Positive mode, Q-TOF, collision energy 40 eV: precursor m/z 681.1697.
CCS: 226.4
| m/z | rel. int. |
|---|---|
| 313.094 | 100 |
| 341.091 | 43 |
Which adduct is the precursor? [2M+H]+. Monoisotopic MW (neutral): 340.0817. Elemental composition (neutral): C11H15F3N4O3S. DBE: 5.
